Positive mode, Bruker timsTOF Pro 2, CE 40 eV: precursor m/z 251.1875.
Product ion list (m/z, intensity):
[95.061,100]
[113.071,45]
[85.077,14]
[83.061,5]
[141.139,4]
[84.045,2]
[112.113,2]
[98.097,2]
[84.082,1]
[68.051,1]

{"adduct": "[M+H]+", "formula": "C13H22N4O", "smiles": "CC(C)CC1C(=O)NCCN1Cc1ccnn1C", "name": "4-[(1-methyl-1H-pyrazol-5-yl)methyl]-3-(2-methylpropyl)piperazin-2-one"}
